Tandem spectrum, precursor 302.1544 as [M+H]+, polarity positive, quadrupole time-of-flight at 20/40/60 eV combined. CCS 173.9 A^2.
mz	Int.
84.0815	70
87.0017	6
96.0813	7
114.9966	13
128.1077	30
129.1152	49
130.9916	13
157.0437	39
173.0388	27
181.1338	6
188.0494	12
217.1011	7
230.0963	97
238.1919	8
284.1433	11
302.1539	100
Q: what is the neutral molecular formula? C13H23N3O3S. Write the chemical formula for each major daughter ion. 230.0963 C9H16N3O2S+, 129.1152 C7H15NO+, 84.0815 C5H10N+. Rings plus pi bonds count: 4. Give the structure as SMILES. CC1CN(S(=O)(=O)c2cn(C(C)C)cn2)CC(C)(C)O1.
